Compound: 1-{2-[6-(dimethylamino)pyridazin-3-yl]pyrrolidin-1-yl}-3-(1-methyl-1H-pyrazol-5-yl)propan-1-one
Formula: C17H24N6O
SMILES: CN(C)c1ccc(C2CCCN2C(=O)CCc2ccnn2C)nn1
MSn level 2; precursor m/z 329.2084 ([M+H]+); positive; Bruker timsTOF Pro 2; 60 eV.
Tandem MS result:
161.095(999)
133.078(890)
132.068(861)
176.119(780)
131.061(669)
118.053(658)
160.088(571)
132.081(462)
106.066(443)
91.055(344)
95.061(300)
174.104(290)
146.072(284)
118.066(280)
119.061(266)
77.040(245)
79.055(234)
93.058(226)
164.119(214)
116.050(182)
CCS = 170.5
